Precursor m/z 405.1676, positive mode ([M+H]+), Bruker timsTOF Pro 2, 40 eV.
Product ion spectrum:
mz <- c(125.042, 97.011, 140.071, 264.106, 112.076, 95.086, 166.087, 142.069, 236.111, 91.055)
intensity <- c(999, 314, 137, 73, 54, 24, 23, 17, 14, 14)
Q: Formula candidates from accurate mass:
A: C21H28N2O2S2 (+2.7 ppm), C13H31Cl2N6O2P (-4.9 ppm), C17H32Cl2F2N2S (-6.9 ppm), C10H26ClFN10O2S (-7.5 ppm); 144 CHNOPSFCl formulas within 10 ppm
Q: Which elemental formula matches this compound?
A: C21H28N2O2S2
Q: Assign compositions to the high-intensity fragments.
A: 264.106 C14H18NO2S+, 140.071 C7H10NO2+, 125.042 C7H9S+, 112.076 C6H10NO+, 97.011 C5H5S+
Q: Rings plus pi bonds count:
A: 9
Q: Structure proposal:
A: CC(Cc1cccs1)NC(=O)C1CCCC1C(=O)NC(C)Cc1cccs1
